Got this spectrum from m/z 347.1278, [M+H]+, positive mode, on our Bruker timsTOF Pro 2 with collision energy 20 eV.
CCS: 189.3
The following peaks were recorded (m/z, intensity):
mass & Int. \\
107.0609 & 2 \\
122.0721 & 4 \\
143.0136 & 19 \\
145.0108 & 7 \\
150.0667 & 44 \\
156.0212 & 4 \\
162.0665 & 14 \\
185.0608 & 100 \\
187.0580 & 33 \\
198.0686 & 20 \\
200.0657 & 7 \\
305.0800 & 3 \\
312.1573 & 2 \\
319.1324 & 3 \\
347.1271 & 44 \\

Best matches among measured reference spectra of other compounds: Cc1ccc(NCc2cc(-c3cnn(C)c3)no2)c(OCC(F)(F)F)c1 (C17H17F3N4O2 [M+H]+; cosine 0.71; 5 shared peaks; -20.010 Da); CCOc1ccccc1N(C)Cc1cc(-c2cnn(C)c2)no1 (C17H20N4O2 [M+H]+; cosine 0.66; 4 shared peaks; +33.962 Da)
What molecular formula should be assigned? C17H19ClN4O2
Fragment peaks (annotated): 198.0686 C10H13ClNO+, 162.0665 C8H8N3O+, 150.0667 C7H8N3O+
Does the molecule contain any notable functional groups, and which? aniline nitrogen, benzene ring, pyrazole, aryl chloride
Structure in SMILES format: CCCOc1ccc(Cl)cc1NCc1cc(-c2cnn(C)c2)no1
